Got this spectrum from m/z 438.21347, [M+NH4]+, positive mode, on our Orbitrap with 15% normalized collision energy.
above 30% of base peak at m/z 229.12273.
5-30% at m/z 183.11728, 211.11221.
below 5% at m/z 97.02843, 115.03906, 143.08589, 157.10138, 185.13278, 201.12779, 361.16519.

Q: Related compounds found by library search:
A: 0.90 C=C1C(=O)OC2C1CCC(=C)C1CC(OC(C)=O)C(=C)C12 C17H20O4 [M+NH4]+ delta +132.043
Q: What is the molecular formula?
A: C22H28O8
Q: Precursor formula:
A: C22H32NO8+
Q: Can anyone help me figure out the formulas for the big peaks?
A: 229.12273 C15H17O2+, 211.11221 C15H15O+, 183.11728 C14H15+
Q: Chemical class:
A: Lipids and lipid-like molecules > Prenol lipids
Q: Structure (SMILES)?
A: C=C1C(=O)OC2C=C(C)C(OC(C)=O)CC=C(C)CC(OC(=O)C(=CCO)CO)C12
